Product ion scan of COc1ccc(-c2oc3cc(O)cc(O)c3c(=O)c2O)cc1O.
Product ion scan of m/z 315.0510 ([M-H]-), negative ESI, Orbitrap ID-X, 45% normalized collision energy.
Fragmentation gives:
- (107.0133,5) = C6H3O2-
- (148.0160,2) = C8H4O3-
- (149.9952,2)
- (151.0030,22) = C7H3O4-
- (164.0108,5) = C8H4O4-
- (169.0135,3)
- (227.0342,2)
- (255.0292,2) = C14H7O5-
- (271.0239,3) = C14H7O6-
- (272.0314,3) = C14H8O6-
- (283.0240,3) = C15H7O6-
- (300.0268,100) = C15H8O7-
